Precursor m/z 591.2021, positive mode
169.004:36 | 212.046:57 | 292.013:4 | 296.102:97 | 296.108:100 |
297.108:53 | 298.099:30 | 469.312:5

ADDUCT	[2M+H]+
NEUTRAL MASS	295.0975
FORMULA	C15H18ClNO3
FRAGMENTS	296.102 C15H19ClNO3+, 212.046 C10H11ClNO2+
NAME	4-(4-chloro-2-methoxybenzoyl)-3-cyclopropylmorpholine
SMILES	COc1cc(Cl)ccc1C(=O)N1CCOCC1C1CC1
INSTRUMENT	Bruker timsTOF Pro 2
COLLISION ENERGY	stepped 20/40/60 eV
CCS	228.9
